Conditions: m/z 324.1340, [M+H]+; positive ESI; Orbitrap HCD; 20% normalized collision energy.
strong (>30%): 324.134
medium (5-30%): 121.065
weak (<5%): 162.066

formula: C18H17N3O3
rdbe: 12
smiles: n1cccc(-c2cc(NC(=O)CCc3ccccc3OC)on2)c1
name: 3-(2-METHOXYPHENYL)-N-[3-(PYRIDIN-3-YL)-1,2-OXAZOL-5-YL]PROPANAMIDE
